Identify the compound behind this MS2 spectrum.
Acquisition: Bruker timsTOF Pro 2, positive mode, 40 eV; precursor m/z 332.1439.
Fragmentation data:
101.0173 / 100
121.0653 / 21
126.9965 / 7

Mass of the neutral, [M+H]+ basis: 332.1439 - 1.0073 = 331.1366 Da
My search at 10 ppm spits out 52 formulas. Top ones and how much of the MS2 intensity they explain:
C10H21N9S2 +1.5 ppm, 100%
C17H21N3O2S +3.6 ppm, 100%
C12H22ClN7S +6.1 ppm, 100%
C14H25N3O2S2 -6.6 ppm, 100%
C14H19F2N3O4 +6.8 ppm, 100%
No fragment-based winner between C17H21N3O2S and C10H21N9S2; C17H21N3O2S is assigned (+3.6 ppm, RDBE 9).
Top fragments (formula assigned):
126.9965 C4H3N2OS+, loss of C13H19NO
121.0653 C8H9O+, loss of C9H13N3OS
101.0173 C3H5N2S+, loss of C14H17NO2
Rough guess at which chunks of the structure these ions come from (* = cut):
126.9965 *C(=O)Nc1nccs1
121.0653 *C(*)c1ccc(OC)cc1
101.0173 *Nc1nccs1
This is 2-(4-methoxyphenyl)-N-(1,3-thiazol-2-yl)azepane-1-carboxamide (C17H21N3O2S): COc1ccc(C2CCCCCN2C(=O)Nc2nccs2)cc1
